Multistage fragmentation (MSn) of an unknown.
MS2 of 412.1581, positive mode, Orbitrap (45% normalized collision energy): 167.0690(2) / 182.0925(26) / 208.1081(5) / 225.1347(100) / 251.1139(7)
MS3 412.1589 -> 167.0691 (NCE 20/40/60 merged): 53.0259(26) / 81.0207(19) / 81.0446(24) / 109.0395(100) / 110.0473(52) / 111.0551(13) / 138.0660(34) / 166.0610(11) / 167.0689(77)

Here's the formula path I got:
C18H21F3N5O3+ -(C11H12F3N2O)-> C7H9N3O2+
Which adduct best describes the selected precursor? [M+H]+. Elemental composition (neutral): C18H20F3N5O3. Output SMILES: COc1cc(N2CCN(C(=O)Nc3cccc(C(F)(F)F)c3)CC2)nc(OC)n1.
